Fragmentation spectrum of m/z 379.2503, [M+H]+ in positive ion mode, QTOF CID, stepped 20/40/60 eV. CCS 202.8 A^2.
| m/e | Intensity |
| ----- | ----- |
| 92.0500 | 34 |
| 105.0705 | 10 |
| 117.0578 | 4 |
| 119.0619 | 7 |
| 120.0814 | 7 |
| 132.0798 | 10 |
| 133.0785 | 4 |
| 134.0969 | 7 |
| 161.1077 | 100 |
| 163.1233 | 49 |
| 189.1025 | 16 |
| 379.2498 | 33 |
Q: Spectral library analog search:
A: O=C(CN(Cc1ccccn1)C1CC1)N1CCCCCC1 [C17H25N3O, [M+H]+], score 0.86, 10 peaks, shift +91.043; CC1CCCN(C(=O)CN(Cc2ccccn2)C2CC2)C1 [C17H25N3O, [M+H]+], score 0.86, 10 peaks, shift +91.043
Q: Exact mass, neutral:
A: 378.2420
Q: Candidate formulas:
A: C15H32ClFN8 (+2.0 ppm), C23H30N4O (+2.8 ppm), C20H34N4OS (-6.1 ppm), C20H40ClO2P (-6.4 ppm), C23H35FOS (+9.9 ppm); 30 CHNOPSFCl formulas within 10 ppm
Q: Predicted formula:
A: C23H30N4O
Q: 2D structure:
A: Cc1ccccc1CN1CCN(C(=O)CN(Cc2ccccn2)C2CC2)CC1
Q: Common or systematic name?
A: 2-{cyclopropyl[(pyridin-2-yl)methyl]amino}-1-{4-[(2-methylphenyl)methyl]piperazin-1-yl}ethan-1-one
